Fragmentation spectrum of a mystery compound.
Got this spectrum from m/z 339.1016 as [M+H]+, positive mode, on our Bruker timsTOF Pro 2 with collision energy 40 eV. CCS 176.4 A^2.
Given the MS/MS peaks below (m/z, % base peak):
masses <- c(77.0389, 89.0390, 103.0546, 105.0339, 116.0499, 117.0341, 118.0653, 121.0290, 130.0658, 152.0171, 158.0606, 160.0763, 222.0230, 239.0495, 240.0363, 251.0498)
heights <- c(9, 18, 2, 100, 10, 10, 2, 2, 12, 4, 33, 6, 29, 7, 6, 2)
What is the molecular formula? C15H18N2O5S. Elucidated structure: CCOC(=O)CCNS(=O)(=O)c1nc(C)oc1-c1ccccc1.
